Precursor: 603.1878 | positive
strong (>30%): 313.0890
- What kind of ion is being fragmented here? [2M+Na]+
- Determine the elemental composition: C11H13F3N4O2
- MS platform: Bruker timsTOF Pro 2
- CE: 40 eV
- Collision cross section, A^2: 230.5
